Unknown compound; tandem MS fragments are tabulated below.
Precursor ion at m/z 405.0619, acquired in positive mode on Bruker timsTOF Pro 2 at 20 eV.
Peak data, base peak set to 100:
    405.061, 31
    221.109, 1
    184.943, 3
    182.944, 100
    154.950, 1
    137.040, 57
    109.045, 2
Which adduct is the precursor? [M+H]+
Top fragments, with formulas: 182.944 C7H4BrO+; 137.040 C8H6FO+
What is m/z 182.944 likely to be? C7H4BrO+
Formula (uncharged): C19H18BrFN2O2
Common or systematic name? 1-(4-bromobenzoyl)-4-(3-fluoro-5-methylbenzoyl)piperazine
Propose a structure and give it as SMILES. c1cc(C(=O)N2CCN(C(=O)c3cc(C)cc(F)c3)CC2)ccc1Br
